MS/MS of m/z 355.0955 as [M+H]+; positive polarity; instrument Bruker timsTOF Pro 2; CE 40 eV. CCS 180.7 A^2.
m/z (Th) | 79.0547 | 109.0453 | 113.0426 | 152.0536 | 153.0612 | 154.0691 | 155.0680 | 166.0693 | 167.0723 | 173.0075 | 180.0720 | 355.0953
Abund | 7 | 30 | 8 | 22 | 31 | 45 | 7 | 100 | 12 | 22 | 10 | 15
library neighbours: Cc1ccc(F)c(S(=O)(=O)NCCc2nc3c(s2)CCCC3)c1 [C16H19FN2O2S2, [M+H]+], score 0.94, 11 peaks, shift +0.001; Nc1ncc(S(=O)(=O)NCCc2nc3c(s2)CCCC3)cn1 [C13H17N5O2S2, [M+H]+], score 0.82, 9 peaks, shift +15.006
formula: C16H19FN2O2S2
smiles: Cc1ccc(S(=O)(=O)NCCc2nc3c(s2)CCCC3)cc1F
